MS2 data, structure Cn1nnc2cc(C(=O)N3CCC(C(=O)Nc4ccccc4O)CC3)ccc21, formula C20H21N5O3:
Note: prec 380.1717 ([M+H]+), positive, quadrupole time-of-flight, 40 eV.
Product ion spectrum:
104.0503: 19 C7H6N+ / 117.0220: 5 / 132.0452: 65 C8H6NO+ / 160.0515: 100 C8H6N3O+ / 271.1192: 2 C14H15N4O2+
Ion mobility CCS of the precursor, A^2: 188.7
